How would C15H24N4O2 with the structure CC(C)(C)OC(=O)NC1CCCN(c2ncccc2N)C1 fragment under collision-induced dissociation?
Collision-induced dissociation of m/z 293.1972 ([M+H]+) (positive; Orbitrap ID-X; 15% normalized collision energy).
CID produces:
Mass,RA
176.1182,13
193.1446,100
237.1346,66
293.1971,36
